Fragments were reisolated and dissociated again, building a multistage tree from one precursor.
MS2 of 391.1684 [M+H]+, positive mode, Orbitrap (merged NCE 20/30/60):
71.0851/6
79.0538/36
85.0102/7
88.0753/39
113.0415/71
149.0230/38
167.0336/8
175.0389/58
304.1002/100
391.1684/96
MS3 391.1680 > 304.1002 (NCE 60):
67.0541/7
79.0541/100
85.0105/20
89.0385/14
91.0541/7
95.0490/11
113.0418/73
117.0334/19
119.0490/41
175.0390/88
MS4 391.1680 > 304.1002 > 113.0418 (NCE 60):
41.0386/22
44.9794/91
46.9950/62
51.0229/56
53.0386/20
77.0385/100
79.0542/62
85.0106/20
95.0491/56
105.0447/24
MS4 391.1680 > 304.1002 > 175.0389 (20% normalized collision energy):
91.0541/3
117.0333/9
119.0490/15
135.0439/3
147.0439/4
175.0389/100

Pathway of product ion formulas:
C20H27N2O4S+ -(C4H9NO)-> C16H18NO3S+ -(C10H9NO3)-> C6H9S+
C20H27N2O4S+ -(C4H9NO)-> C16H18NO3S+ -(C6H11NS)-> C10H7O3+
Question: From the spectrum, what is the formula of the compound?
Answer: C20H26N2O4S
Question: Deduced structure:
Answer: COc1cccc2cc(C(=O)NCC3(N4CCOCC4)CCSCC3)oc12
